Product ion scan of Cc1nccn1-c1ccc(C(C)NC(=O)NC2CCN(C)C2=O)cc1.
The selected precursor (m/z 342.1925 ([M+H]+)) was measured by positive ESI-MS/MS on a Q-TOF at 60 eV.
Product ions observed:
83.060   12 [C4H7N2+]
91.054   7 [C7H7+]
105.057   12
117.070   5
118.065   17 [C8H8N+]
144.081   14
158.085   100 [C10H10N2+]
184.087   20 [C11H10N3+]
185.108   80 [C12H13N2+]
187.111   14
202.134   6 [C12H16N3+]
228.113   30 [C13H14N3O+]
